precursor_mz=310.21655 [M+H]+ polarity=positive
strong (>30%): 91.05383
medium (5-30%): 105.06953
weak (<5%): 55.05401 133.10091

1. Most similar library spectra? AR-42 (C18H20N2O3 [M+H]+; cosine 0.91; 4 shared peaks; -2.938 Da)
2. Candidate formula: C21H27NO
3. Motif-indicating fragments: 91.05383 = benzyl/tropylium
4. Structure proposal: CC(C)C(NC(=O)C(c1ccccc1)C(C)C)c1ccccc1
5. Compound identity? 3-methyl-N-(2-methyl-1-phenylpropyl)-2-phenylbutanamide
6. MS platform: Orbitrap ID-X
7. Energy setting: 60% (normalized)
